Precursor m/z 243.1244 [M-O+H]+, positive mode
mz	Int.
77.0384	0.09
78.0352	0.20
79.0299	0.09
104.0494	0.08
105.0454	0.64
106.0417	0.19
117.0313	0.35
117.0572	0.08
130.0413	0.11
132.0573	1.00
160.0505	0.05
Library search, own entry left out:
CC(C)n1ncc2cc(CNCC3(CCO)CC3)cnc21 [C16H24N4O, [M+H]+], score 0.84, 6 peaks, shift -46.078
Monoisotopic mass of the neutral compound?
258.1117
Assigned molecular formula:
C13H14N4O2
The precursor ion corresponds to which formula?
C13H15N4O+
Formula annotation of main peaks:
132.0573 C7H6N3+, 130.0413 C7H4N3+, 106.0417 C5H4N3+, 105.0454 C6H5N2+, 104.0494 C7H6N+, 79.0299 C4H3N2+, 78.0352 C5H4N+
Tentative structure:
O=C(Nc1cc2n(n1)CCCC2)c1cccc(=O)[nH]1
Instrument:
Bruker timsTOF Pro 2
Collision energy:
60 eV
CCS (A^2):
155.3
